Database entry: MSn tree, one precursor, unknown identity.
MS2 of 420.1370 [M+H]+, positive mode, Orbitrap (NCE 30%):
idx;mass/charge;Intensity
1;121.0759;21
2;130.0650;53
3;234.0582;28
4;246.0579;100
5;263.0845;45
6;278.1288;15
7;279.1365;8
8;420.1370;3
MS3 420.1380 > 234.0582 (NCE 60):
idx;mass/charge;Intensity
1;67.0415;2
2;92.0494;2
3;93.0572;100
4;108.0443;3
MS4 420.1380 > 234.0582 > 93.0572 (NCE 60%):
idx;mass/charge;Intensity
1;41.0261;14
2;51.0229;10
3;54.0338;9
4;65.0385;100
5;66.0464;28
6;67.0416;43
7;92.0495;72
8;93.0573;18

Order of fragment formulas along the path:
C23H22N3O3S+ -(C11H10N2O)-> C12H12NO2S+ -(C6H5O2S)-> C6H7N+
{"formula": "C23H21N3O3S", "smiles": "O=C(Cc1c[nH]c2ccccc12)NCC(c1cccnc1)S(=O)(=O)c1ccccc1"}
